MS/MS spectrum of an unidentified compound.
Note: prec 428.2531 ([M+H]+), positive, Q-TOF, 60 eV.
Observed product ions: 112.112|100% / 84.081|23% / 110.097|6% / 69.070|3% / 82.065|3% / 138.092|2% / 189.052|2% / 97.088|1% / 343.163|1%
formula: C22H32F3N3O2
smiles: CCN1CCC(N2CCC(C(=O)NCCc3ccc(OC(F)(F)F)cc3)CC2)CC1
name: 1'-ethyl-N-{2-[4-(trifluoromethoxy)phenyl]ethyl}-[1,4'-bipiperidine]-4-carboxamide
